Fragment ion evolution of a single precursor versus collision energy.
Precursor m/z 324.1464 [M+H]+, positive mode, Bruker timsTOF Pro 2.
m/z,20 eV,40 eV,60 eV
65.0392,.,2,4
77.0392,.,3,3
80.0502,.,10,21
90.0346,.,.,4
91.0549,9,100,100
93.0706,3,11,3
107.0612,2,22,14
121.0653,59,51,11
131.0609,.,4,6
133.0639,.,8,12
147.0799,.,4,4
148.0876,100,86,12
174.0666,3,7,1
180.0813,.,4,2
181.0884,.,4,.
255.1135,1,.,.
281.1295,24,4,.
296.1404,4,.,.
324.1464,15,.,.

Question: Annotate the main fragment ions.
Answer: 133.0639 C9H9O+, 121.0653 C8H9O+, 93.0706 C7H9+, 91.0549 C7H7+
Question: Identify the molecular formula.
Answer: C17H17N5O2
Question: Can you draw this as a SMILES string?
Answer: COc1ccccc1CC(=O)Nc1cccc(-n2nnnc2C)c1
